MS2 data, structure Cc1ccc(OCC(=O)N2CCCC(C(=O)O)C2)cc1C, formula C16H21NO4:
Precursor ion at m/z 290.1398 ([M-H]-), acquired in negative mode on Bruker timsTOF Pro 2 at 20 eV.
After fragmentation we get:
BEGIN PEAKS
290.141 = 999 <C16H20NO4->
188.145 = 424 <C13H18N->
121.066 = 246 <C8H9O->
128.072 = 238 <C6H10NO2->
178.088 = 212 <C10H12NO2->
246.151 = 167 <C15H20NO2->
END PEAKS
Ion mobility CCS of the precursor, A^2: 171.8
